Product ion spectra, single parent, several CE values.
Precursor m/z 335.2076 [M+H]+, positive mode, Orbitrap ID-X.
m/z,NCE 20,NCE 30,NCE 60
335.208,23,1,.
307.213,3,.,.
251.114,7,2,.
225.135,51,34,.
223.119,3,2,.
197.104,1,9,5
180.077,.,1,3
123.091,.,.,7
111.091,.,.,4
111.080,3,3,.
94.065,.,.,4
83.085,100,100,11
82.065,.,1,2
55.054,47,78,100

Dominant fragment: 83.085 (C6H11+) at low energy, 55.054 (C4H7+) at high energy.
- Main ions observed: 225.135 C10H17N4O2+; 83.085 C6H11+; 55.054 C4H7+
- Formula: C17H26N4O3
- Annotated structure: C=CC(C)(CC)C(=O)N1CCC(c2nc(C(=O)OCC)n[nH]2)CC1
